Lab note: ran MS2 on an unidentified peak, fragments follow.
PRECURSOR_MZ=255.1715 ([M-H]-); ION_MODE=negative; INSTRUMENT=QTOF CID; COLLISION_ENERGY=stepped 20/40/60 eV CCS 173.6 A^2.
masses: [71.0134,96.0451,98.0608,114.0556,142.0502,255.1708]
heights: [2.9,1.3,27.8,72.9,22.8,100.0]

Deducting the [M-H]- adduct from the precursor gives 255.1715 + 1.0073 = 256.1788 Da.
For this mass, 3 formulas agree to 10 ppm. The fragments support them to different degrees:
C13H24N2O3 +0.3 ppm, 100%
C11H21FN6 -9.4 ppm, 23%
C11H23F3N2O +9.9 ppm, 0%
Peak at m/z 114.0556: consistent with C5H8NO2- from C13H24N2O3, impossible for C11H21FN6.
C13H24N2O3 accounts for the largest share of fragment intensity and is selected (+0.3 ppm, RDBE 3).
Main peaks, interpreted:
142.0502 C6H8NO3-, loss of C7H15N
114.0556 C5H8NO2-, loss of C8H15NO
98.0608 C5H8NO-, loss of C8H15NO2
These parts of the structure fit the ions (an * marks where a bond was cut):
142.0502 *C(=O)CN(C)C(C)C(=O)O
114.0556 *CN(C)C(C)C(=O)O
Record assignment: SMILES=CCC1CCCCN1C(=O)CN(C)C(C)C(=O)O; formula=C13H24N2O3
